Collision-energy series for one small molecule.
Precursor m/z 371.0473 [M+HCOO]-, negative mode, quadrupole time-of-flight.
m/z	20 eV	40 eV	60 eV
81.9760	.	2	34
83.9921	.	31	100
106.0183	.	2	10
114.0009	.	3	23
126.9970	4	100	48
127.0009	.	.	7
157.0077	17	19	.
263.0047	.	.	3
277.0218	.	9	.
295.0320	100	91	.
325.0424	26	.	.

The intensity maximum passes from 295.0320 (C13H12ClN2O2S-) at low energy to 83.9921 (C3H2NS-) at high energy.
MolecularFormula: C14H15ClN2O3S. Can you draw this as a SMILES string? O=C(NCC(CO)c1ccc(Cl)cc1)c1csc(CO)n1.
